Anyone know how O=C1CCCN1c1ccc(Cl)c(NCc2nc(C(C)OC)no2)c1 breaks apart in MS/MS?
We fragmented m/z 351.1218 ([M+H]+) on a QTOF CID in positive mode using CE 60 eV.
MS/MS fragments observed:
strong (>30%): 133.076 [C8H9N2+] 140.027 [C7H7ClN+] 159.092 [C10H11N2+] 223.064 [C11H12ClN2O+]
medium (5-30%): 104.050 [C7H6N+] 132.069 [C8H8N2+] 145.076 [C9H9N2+] 146.085 153.022 [C7H6ClN2+] 154.030 [C10H4NO+] 155.038 [C7H8ClN2+] 160.076 [C10H10NO+] 160.100 [C10H12N2+] 167.040 [C8H8ClN2+] 179.039 [C9H8ClN2+] 187.088 188.095 194.038 [C10H9ClNO+] 195.045
CCS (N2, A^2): 172.4
